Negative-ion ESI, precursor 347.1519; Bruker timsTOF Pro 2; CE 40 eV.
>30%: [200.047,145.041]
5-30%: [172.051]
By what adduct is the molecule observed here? [M-H]-. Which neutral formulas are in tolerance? C20H20N4O2 (+1.6 ppm), C19H25ClN2O2 (-3.7 ppm), C17H30ClO3P (-8.4 ppm); 63 CHNOPSFCl formulas within 10 ppm. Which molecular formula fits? C20H20N4O2. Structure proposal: C1CN(C(=O)NCc2nc3ccccc3c(=O)[nH]2)CC1c1ccccc1. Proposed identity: N-[(4-oxo-3,4-dihydroquinazolin-2-yl)methyl]-3-phenylpyrrolidine-1-carboxamide.
